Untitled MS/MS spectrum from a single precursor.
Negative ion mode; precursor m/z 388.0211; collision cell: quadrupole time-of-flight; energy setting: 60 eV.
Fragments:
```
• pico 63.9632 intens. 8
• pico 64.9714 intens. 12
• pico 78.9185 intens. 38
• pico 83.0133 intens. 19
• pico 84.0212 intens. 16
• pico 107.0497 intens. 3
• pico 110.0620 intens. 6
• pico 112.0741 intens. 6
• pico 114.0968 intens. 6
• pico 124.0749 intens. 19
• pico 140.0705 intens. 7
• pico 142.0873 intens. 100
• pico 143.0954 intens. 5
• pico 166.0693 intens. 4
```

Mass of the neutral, [M-H]- basis: 388.0211 + 1.0073 = 389.0284 Da
Elemental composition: C15H20BrNO4S, -3.3 ppm, RDBE 6.
Fragments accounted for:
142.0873 C7H12NO2-, loss of C8H7BrO2S
124.0749 C7H10NO-, loss of C8H9BrO3S
84.0212 C4H4O2-, loss of C11H15BrNO2S
83.0133 C4H3O2-, loss of C11H16BrNO2S
78.9185 Br-, loss of C15H19NO4S; bromide
Final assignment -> 2-{1-[2-(2-bromophenyl)ethanesulfonyl]piperidin-3-yl}acetic acid, C15H20BrNO4S, O=C(O)CC1CCCN(S(=O)(=O)CCc2ccccc2Br)C1
Why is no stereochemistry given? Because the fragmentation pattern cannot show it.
